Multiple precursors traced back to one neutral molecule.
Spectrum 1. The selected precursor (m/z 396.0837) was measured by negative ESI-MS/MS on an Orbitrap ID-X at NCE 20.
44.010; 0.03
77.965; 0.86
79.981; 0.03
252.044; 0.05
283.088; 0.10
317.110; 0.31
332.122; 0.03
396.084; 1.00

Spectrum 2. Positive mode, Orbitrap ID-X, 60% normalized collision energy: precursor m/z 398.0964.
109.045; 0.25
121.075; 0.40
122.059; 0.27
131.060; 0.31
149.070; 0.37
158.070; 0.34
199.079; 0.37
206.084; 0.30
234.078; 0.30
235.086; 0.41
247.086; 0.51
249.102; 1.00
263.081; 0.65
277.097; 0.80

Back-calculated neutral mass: 397.0910 from 396.0837 as [M-H]-; 397.0891 from 398.0964 as [M+H]+.
Q: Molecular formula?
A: C17H17F2N3O4S
Q: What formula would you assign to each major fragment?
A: from the [M-H]- precursor, 317.110 C17H15F2N2O2-, 283.088 C16H12FN2O2-, 252.044 C10H10N3O3S-, 77.965 NO2S-
Q: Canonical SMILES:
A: COc1ccc(C(F)(F)C(=O)Nc2ccc3c(c2)N(S(N)(=O)=O)CC3)cc1
